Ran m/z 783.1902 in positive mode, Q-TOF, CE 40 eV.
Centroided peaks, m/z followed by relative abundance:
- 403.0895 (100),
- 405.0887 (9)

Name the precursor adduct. [2M+Na]+. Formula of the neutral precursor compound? C18H18F2N2O3S.
